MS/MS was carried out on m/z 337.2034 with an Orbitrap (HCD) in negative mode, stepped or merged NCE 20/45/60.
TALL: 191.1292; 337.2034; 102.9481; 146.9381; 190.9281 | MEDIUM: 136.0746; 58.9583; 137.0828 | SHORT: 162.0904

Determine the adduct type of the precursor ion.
[M-H]-
Which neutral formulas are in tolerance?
C20H26N4O (0.0 ppm), C16H31FO6 (+0.6 ppm), C17H32F2O2S (+4.6 ppm); 13 CHNOPSFCl formulas within 5 ppm
Top-ranked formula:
C20H26N4O
What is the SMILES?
Cc1nc(N2CCCC2)nc(C)c1NC(=O)CCCc1ccccc1
